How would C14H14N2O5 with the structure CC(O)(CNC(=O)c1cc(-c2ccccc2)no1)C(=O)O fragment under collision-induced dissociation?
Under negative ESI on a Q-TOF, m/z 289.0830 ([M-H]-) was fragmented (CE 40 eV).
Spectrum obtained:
up to 5%: 87.009 [C3H3O3-]
5 to 30%: 70.030 [C3H4NO-]	82.030 [C4H4NO-]	96.010 [C4H2NO2-]	100.040 [C4H6NO2-]	116.049	132.045	144.031 [C5H6NO4-]	144.045 [C9H6NO-]	158.047	158.063	271.075 [C14H11N2O4-]	289.085 [C14H13N2O5-]
over 30%: 98.025 [C4H4NO2-]	126.020 [C5H4NO3-]	187.051
Collision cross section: 170.5
